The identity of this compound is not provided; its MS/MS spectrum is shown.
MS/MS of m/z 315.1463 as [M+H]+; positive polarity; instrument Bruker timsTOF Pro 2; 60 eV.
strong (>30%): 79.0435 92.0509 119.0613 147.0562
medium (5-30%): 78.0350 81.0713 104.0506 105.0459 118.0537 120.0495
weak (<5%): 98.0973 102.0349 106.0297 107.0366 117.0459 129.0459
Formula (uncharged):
C16H18N4O3
Which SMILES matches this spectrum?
o1nc(C(=O)NC2(C(N)=O)CCCCC2)cc1-c1ccncc1
